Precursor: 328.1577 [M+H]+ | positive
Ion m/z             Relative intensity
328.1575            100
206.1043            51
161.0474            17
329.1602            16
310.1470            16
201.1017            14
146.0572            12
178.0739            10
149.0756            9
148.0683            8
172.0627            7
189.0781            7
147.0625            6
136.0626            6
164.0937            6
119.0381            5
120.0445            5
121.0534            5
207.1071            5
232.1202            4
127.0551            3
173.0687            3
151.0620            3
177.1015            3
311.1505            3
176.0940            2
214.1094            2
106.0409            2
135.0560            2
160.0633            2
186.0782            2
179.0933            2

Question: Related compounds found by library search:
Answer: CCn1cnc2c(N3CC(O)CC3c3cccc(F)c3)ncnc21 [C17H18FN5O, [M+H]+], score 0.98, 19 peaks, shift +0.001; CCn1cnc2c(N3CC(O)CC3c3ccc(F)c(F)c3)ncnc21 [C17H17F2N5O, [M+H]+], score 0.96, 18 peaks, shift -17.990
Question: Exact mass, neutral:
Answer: 327.1495
Question: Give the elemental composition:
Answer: C17H18FN5O
Question: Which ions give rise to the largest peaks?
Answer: 310.1470 C17H17FN5+, 206.1043 C9H12N5O+, 178.0739 C7H8N5O+, 161.0474 C7H5N4O+, 149.0756 C10H10F+
Question: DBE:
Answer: 11
Question: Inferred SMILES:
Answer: CCn1cnc2c(N3CC(O)CC3c3ccc(F)cc3)ncnc21
Question: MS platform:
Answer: Bruker timsTOF Pro 2
Question: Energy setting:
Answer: stepped 20/40/60 eV
Question: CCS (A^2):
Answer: 174.3
